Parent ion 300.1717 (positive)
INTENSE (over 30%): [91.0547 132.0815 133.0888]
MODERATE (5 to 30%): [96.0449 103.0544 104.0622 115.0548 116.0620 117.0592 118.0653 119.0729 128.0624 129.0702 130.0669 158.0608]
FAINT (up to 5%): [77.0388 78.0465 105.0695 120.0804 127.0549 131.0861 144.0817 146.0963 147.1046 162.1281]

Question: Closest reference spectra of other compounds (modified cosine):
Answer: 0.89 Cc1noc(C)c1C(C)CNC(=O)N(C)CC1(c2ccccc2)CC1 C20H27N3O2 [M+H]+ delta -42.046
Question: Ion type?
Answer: [M+H]+
Question: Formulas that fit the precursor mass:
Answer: C11H27Cl2N5 (+0.2 ppm), C14H22FN3O3 (-0.3 ppm), C17H21N3O2 (+3.5 ppm), C14H25ClF3N (+5.6 ppm), C10H18FN9O (+8.7 ppm); 22 CHNOPSFCl formulas within 10 ppm
Question: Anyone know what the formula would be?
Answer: C17H21N3O2
Question: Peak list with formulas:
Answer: 133.0888 C9H11N+; 132.0815 C9H10N+; 91.0547 C7H7+
Question: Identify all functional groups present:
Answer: urea, benzene ring
Question: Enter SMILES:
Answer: Cc1cc(CNC(=O)N(C)CC2(c3ccccc3)CC2)on1
Question: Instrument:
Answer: Bruker timsTOF Pro 2
Question: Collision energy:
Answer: 60 eV
Question: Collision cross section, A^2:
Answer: 166.1
